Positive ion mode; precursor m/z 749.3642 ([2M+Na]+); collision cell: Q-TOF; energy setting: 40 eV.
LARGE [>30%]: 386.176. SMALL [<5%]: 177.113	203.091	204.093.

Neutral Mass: 363.1871
Precursor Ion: C36H46F4N10NaO2+
Fragments: 386.176 C18H23F2N5NaO+
Formula: C18H23F2N5O
Rdbe: 9
Groups: tertiary amine; urea; benzene ring; pyrazole; aryl fluoride
Smiles: CN(C)CCn1ccc(NC(=O)NC2(c3c(F)cccc3F)CCC2)n1
